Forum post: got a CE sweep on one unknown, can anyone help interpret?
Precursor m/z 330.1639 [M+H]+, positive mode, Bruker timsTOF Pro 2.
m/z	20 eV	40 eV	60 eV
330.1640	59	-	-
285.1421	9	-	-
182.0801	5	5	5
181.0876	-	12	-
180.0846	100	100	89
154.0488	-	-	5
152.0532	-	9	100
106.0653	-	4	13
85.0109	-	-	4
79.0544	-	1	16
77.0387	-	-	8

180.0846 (C10H14NS+) rules the low-energy spectrum, and 152.0532 (C8H10NS+) rules the high-energy one.
1. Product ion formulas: 180.0846 C10H14NS+; 152.0532 C8H10NS+; 106.0653 C7H8N+; 79.0544 C6H7+
2. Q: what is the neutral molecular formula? C18H23N3OS
3. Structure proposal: NC(=O)C(NCCCc1nc2c(s1)CCCC2)c1ccccc1
